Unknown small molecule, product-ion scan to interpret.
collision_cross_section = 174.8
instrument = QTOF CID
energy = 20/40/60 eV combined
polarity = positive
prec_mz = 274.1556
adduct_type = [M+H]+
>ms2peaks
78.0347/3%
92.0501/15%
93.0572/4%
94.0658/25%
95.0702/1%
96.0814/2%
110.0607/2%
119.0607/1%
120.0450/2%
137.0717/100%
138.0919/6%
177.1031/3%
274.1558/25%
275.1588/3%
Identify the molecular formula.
C15H19N3O2
Enter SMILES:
CCC(NC(=O)c1cncc(C)c1)c1c(C)noc1C
Compound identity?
N-[1-(3,5-dimethyl-1,2-oxazol-4-yl)propyl]-5-methylpyridine-3-carboxamide
